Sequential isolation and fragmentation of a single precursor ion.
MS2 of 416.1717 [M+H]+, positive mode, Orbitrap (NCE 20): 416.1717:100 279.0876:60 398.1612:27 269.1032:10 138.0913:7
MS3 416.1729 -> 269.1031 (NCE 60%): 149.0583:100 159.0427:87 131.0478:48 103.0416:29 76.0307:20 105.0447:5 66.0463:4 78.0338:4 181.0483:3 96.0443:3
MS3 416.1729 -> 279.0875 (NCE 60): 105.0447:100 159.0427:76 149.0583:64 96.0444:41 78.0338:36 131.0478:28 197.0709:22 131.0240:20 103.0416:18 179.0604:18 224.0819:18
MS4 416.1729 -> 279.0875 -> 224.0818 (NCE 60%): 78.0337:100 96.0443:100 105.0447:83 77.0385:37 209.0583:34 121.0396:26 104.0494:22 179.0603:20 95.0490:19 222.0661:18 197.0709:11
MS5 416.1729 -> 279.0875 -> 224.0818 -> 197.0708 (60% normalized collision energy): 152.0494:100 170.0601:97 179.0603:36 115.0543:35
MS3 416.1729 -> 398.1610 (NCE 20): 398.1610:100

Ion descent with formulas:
C23H22N5O3+ -(C9H9NO)-> C14H13N4O2+
C23H22N5O3+ -(C8H11NO)-> C15H11N4O2+ -(C2HNO)-> C13H10N3O+ -(CHN)-> C12H9N2O+
C23H22N5O3+ -(H2O)-> C23H20N5O2+
What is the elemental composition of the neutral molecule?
C23H21N5O3
Proposed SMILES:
c1ccc(NC(=O)c2ccc3nnc(CC(=O)Nc4ccc(OCC)cc4)n3c2)cc1
Identify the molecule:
3-{[(4-ETHOXYPHENYL)CARBAMOYL]METHYL}-N-PHENYL-[1,2,4]TRIAZOLO[4,3-A]PYRIDINE-6-CARBOXAMIDE
